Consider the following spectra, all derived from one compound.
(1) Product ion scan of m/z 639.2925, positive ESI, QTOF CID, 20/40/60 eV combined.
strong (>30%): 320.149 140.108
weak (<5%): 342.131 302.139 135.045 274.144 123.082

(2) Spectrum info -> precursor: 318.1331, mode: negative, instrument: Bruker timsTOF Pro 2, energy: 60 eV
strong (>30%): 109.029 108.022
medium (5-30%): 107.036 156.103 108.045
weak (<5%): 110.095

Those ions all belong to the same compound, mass 319.1426 from 639.2925 as [2M+H]+, 319.1404 from 318.1331 as [M-H]-.
{"formula": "C17H21NO5", "fragments": "from the [M-H]- precursor, 156.103 C8H14NO2-, 109.029 C6H5O2-, 108.045 C6H6NO-, 108.022 C6H4O2-", "smiles": "O=C(O)CCC1CCCCN1C(=O)C1COc2ccccc2O1"}
